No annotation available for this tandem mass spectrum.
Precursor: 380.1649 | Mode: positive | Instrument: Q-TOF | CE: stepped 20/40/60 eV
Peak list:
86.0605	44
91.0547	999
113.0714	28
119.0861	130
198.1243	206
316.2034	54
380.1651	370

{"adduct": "[M+H]+", "neutral_mass": "379.1566", "fragments": "198.1243 C9H16N3O2+; 119.0861 C9H11+; 91.0547 C7H7+; 86.0605 C4H8NO+", "diagnostic_ions": "91.0547 = benzyl/tropylium", "formula": "C18H25N3O4S", "groups": "sulfonamide, benzene ring, morpholine", "smiles": "CC(C)c1nnc(C2CN(S(=O)(=O)CC(C)c3ccccc3)CCO2)o1", "name": "4-(2-phenylpropanesulfonyl)-2-[5-(propan-2-yl)-1,3,4-oxadiazol-2-yl]morpholine"}
